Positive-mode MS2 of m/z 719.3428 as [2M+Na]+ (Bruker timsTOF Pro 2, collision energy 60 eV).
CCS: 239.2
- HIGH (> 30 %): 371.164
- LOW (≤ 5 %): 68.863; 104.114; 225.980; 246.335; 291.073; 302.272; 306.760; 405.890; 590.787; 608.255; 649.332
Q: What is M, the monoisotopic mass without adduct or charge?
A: 348.1762
Q: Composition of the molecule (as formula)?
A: C18H22F2N4O
Q: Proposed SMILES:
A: OC1CC(c2ccc(F)c(F)c2)N(Cc2nnc3n2CCCCC3)C1
